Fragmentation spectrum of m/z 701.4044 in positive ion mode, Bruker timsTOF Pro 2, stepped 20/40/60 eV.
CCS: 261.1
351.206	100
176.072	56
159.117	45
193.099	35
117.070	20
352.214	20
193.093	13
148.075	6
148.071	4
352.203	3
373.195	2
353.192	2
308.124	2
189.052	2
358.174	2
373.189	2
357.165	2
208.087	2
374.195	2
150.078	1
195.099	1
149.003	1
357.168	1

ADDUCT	[2M+H]+
FORMULA	C22H26N2O2
FRAGMENTS	351.206 C22H27N2O2+; 176.072 C10H10NO2+; 159.117 C12H15+
SMILES	CC1CCCc2ccccc2C1NC(=O)CNC(=O)Cc1ccccc1
